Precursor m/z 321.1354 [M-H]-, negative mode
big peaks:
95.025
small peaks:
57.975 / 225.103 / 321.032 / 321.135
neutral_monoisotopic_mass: 322.1430. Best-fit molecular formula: C18H18N4O2. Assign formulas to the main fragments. 225.103 C14H13N2O-, 95.025 C4H3N2O-. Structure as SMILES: C1CC(Oc2cccnn2)CN(C(=O)c2c[nH]c3ccccc23)C1. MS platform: Orbitrap ID-X. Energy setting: NCE 30%.
